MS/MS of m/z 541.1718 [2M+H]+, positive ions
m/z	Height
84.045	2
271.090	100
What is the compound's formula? C12H12F2N2O3. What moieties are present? amide, lactam, benzene ring. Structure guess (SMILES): O=C1CCC(C(=O)Nc2ccc(OC(F)F)cc2)N1. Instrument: Bruker timsTOF Pro 2. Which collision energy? 20 eV. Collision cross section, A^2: 212.8.
